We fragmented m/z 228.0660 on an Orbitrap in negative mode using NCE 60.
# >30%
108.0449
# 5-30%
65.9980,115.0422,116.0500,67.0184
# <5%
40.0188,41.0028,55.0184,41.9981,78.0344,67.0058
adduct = [M-H]-
formula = C13H11NO3
groups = carboxylic acid, benzene ring
smiles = c1ccccc1-c1noc(C2CC2)c1C(=O)O
